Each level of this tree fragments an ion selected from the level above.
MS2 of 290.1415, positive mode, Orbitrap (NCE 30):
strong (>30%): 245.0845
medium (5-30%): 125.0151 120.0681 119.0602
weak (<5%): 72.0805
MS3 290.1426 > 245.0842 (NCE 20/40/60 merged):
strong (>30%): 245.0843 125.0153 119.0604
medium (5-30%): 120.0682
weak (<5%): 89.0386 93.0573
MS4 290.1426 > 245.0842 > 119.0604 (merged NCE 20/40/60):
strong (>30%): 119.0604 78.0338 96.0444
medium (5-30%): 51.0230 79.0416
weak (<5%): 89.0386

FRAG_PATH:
C16H21ClN3+ -(C2H7N)-> C14H14ClN2+ -(C7H7Cl)-> C7H7N2+
Fragmented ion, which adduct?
[M+H]+
Q: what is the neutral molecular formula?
C16H20ClN3
Chemical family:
Benzene and substituted derivatives / Benzylamines
Candidate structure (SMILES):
CN(C)CCN(Cc1ccc(Cl)cc1)c1ccccn1
Identify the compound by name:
Chloropyramine
